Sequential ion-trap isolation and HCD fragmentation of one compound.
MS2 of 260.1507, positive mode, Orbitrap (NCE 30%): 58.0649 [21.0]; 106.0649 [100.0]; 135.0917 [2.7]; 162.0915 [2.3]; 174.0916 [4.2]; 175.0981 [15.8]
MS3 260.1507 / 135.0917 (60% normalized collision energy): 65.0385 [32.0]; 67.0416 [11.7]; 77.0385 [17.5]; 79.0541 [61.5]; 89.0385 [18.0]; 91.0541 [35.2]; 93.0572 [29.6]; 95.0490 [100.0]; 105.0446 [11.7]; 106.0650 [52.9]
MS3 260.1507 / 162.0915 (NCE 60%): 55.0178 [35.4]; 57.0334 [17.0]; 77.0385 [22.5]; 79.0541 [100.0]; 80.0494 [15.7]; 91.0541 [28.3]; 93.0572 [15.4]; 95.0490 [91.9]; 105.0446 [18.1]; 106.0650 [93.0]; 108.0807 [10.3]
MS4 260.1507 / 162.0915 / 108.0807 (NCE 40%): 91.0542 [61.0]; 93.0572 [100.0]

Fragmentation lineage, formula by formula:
C13H18N5O+, minus C5H7N3O gives C8H11N2+
C13H18N5O+, minus C3H6N4 gives C10H12NO+, minus C3H2O gives C7H10N+
Q: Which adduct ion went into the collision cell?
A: [M+H]+
Q: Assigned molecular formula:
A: C13H17N5O
Q: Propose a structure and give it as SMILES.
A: c1(NC(=O)C(C)CN)cccc(Cn2cncn2)c1
